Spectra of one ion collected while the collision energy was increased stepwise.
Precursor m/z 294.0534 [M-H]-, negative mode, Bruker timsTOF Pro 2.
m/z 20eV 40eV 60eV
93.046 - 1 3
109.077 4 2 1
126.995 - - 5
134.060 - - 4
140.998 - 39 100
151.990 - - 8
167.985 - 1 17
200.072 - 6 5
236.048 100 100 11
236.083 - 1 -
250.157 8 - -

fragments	236.048 C12H11ClNO2-; 167.985 C7H3ClNO2-
formula	C14H14ClNO4
name	2-[2-chloro-4-(cyclopent-3-ene-1-amido)phenoxy]acetic acid
smiles	O=C(O)COc1ccc(NC(=O)C2CC=CC2)cc1Cl
